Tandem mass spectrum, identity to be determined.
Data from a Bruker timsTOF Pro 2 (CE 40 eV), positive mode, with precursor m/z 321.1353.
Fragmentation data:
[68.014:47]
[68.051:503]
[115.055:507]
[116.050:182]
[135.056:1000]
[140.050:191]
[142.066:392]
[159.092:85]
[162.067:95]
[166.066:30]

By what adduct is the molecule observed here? [M+H]+. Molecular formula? C18H16N4O2. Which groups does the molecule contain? amide, nitrile, benzene ring, pyrimidine. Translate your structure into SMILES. N#Cc1cccc(C2(NC(=O)c3cc(=O)[nH]c(C4CC4)n3)CC2)c1. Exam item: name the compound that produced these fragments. N-[1-(3-cyanophenyl)cyclopropyl]-2-cyclopropyl-6-oxo-1,6-dihydropyrimidine-4-carboxamide.
